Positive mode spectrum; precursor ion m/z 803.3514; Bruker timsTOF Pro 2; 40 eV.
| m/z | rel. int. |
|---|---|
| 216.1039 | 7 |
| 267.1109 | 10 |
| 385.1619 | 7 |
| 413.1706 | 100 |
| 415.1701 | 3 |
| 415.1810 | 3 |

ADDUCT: [2M+Na]+
NEUTRAL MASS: 390.1804
FORMULA: C21H22N6O2
RDBE: 14
SMILES: O=C(NCc1nnnn1-c1ccccc1)C1CCCCN1C(=O)c1ccccc1
